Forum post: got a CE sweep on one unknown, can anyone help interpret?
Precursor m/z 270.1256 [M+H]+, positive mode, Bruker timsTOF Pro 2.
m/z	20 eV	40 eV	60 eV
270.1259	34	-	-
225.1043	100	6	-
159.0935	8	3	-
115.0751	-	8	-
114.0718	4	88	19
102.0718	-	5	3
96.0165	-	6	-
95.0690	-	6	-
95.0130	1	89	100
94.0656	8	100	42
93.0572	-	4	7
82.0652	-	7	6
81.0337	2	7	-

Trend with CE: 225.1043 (C11H14FN2O2+) dominant early, 95.0130 (C5H3O2+) dominant late.
Question: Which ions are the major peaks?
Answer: 225.1043 C11H14FN2O2+; 114.0718 C6H9FN+; 95.0130 C5H3O2+; 94.0656 C6H8N+
Question: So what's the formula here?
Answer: C12H16FN3O3
Question: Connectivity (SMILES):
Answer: NC(=O)CN1CC(F)CC1CNC(=O)c1ccco1
